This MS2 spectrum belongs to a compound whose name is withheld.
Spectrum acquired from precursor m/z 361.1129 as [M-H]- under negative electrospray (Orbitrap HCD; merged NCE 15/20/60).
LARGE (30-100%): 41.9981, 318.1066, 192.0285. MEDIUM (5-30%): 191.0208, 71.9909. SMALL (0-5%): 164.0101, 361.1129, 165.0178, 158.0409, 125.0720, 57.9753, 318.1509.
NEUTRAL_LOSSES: CHNO (isocyanic acid) to 318.1066. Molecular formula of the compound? C17H19FN4O2S. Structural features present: amide, secondary amine, urea, benzene ring, piperidine, thiophene, aryl fluoride. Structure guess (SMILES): NC(=O)Nc1cc(-c2cccc(F)c2)sc1C(=O)NC1CCCNC1.
